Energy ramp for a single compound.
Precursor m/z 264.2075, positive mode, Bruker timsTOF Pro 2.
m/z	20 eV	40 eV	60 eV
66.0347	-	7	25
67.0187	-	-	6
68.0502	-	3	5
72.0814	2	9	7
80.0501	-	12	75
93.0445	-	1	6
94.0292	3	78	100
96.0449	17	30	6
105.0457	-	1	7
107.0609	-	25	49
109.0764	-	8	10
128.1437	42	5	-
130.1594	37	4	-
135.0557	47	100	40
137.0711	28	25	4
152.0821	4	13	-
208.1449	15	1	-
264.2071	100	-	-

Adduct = [M+H]+
Fragments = 208.1449 C11H18N3O+, 152.0821 C7H10N3O+, 137.0711 C7H9N2O+, 135.0557 C7H7N2O+, 130.1594 C8H20N+, 128.1437 C8H18N+, 109.0764 C6H9N2+, 107.0609 C6H7N2+
Formula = C15H25N3O
Smiles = CCCCN(C(=O)c1cnc(C)nc1C)C(C)CC
